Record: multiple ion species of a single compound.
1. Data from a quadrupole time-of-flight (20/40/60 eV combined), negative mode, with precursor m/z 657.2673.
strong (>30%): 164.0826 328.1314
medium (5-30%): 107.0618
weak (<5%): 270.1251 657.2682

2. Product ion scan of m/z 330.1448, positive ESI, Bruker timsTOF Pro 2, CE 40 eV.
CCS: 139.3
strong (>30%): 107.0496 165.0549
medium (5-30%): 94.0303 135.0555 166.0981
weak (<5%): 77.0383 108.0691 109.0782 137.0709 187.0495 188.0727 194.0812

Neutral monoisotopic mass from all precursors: 329.1373 from 657.2673 as [2M-H]-; 329.1375 from 330.1448 as [M+H]+.
formula: C17H19N3O4
fragments: from the [M+H]+ precursor, 166.0981 C8H12N3O+, 165.0549 C9H9O3+, 135.0555 C7H7N2O+, 108.0691 C6H8N2+, 107.0496 C7H7O+
smiles: Cc1ncc(C(=O)N(C)Cc2ccc(OCC(=O)O)cc2)c(C)n1
